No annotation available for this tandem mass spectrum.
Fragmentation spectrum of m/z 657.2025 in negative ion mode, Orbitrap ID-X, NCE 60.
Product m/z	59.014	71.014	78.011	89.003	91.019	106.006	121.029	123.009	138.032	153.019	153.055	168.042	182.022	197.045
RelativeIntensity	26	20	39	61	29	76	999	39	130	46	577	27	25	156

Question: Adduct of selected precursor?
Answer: [M-H]-
Question: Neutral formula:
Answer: C29H38O17
Question: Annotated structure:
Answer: COc1cc(C(=O)OCC2(O)COC(OCC3OC(Oc4c(OC)cc(CO)cc4OC)C(O)C(O)C3O)C2O)cc(OC)c1O
